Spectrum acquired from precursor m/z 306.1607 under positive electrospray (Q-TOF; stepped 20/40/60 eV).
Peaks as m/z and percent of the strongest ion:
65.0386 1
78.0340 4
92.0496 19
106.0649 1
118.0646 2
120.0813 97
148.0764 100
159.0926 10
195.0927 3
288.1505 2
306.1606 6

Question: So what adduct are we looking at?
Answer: [M+H]+
Question: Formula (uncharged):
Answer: C19H19N3O
Question: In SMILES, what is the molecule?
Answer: Cc1ccc2cccc(NC(=O)CCCc3ccccn3)c2n1
